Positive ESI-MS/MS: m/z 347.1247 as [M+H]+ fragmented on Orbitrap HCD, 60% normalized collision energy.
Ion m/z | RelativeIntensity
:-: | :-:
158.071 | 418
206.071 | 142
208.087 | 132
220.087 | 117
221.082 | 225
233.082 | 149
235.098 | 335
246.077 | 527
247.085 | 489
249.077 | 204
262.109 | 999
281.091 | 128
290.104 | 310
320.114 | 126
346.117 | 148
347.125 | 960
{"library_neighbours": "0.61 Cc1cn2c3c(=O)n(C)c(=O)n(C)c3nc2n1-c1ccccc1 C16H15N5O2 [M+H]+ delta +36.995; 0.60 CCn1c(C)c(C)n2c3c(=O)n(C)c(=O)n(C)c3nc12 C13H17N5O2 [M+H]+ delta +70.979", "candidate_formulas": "C18H14N6O2 (-1.2 ppm), C15H20F2N2O3S (+3.3 ppm), C13H22F4N2S2 (+4.0 ppm); 44 CHNOPSFCl formulas within 5 ppm", "formula": "C18H14N6O2", "precursor_ion": "C18H15N6O2+", "fragments": "346.117 C18H14N6O2+", "groups": "pyridine; pyrimidine", "smiles": "Cn1c(=O)c2nc(-c3ccccn3)c(-c3ccccn3)nc2n(C)c1=O"}
